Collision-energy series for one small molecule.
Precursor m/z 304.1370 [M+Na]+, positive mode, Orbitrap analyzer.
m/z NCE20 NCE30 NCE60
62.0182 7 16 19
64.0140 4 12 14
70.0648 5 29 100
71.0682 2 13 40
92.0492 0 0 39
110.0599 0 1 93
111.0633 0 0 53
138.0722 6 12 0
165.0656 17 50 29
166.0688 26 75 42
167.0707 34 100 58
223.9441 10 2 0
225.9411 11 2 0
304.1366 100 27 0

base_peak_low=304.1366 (C12H19N5NaO3+); base_peak_high=70.0648 (C4H8N+)
FRAGMENTS	110.0599 C6H8NO+; 92.0492 C6H6N+; 70.0648 C4H8N+
FORMULA	C12H19N5O3
SMILES	CC(C)(C)n1nnc(C(=O)N2CCCCC2C(=O)O)n1
